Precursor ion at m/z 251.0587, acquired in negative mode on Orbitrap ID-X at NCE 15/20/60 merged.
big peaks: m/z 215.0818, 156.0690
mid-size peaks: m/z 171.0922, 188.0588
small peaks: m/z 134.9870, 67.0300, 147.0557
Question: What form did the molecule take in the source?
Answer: [M+Cl]-
Question: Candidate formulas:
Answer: C9H16ClF3 (+0.2 ppm), C7H13ClN6 (+1.3 ppm), C12H12N2O2 (-2.7 ppm), C7H12F4N2O (+3.3 ppm)
Question: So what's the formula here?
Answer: C12H12N2O2
Question: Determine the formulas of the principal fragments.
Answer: 215.0818 C12H11N2O2-, 188.0588 C10H8N2O2-, 171.0922 C11H11N2-, 156.0690 C10H8N2-
Question: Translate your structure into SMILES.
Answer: CCc1[nH]c(-c2ccccc2)nc1C(=O)O
